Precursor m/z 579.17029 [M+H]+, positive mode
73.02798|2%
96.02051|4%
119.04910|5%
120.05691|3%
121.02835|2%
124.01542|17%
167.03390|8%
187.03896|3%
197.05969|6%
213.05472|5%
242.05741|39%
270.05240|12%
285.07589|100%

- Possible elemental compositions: C18H36Cl2N8O5S2 (+0.5 ppm), C27H30O14 (-0.9 ppm), C23H31F5O9S (+3.7 ppm), C15H27F5N6O12 (+4.0 ppm); 403 CHNOPSFCl formulas within 5 ppm
- MolecularFormula: C27H30O14
- Give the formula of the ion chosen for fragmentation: C27H31O14+
- Calc. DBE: 13
- Classification: Flavonoids
- Give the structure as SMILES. COc1cc(OC2OC(COC3OCC(O)C(O)C3O)C(O)C(O)C2O)c2c(=O)cc(-c3ccc(O)cc3)oc2c1
- What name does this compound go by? Yuankanin
- MS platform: Orbitrap ID-X, MSn scans merged into one pseudo-MS2
- Collision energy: NCE 15/20/40/60 merged
